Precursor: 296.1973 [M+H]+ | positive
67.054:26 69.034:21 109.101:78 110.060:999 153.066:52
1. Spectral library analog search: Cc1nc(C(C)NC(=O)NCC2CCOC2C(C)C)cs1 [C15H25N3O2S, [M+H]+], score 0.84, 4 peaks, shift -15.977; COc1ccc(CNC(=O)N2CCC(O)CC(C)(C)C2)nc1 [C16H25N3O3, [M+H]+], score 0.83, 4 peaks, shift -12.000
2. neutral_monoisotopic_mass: 295.1896
3. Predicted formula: C15H25N3O3
4. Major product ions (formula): 153.066 C7H9N2O2+; 110.060 C6H8NO+; 109.101 C8H13+
5. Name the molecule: 3-[(4,5-dimethyl-1,3-oxazol-2-yl)methyl]-1-(2,2,5,5-tetramethyloxolan-3-yl)urea
6. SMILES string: C1(C)(C)CC(NC(=O)NCc2nc(C)c(C)o2)C(C)(C)O1
7. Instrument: Bruker timsTOF Pro 2
8. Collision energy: 40 eV
9. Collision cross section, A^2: 172.4
